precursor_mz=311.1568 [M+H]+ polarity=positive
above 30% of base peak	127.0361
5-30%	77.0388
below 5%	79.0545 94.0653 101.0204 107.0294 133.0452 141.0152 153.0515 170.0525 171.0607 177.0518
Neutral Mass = 310.1493
Candidate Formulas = C11H26N4O2S2 (-0.6 ppm), C16H20F2N2O2 (+0.8 ppm), C21H23Cl (+2.2 ppm), C19H22N2S (-2.7 ppm), C15H25ClF2O2 (-5.1 ppm); 28 CHNOPSFCl formulas within 10 ppm
Formula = C16H20F2N2O2
Diagnostic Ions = 77.0388 = phenyl
Smiles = CNC(=O)N1C2CCC1CC(O)(Cc1ccc(F)cc1F)C2
Instrument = Bruker timsTOF Pro 2
Collision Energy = 60 eV
Ccs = 170.8
